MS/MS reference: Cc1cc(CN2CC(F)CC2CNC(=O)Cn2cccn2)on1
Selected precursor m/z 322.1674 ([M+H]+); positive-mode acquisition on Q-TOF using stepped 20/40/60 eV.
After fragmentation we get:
++, 5 to 30%: 81.046; 94.066; 114.072 [C6H9FN+]; 302.162 [C15H20N5O2+]
+++, over 30%: 96.045; 197.109 [C10H14FN2O+]; 322.168 [C15H21FN5O2+]
